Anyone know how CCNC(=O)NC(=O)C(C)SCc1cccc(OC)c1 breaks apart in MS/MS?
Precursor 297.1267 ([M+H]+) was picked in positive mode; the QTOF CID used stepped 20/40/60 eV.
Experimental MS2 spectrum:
+++ [over 30%]: m/z 121.066 [C8H9O+]
++ [5 to 30%]: m/z 77.040 [C6H5+] 91.055 [C7H7+] 147.081 181.069 [C10H13OS+] 209.064 [C11H13O2S+]
+ [up to 5%]: m/z 78.048 [C6H6+] 106.042 [C7H6O+]
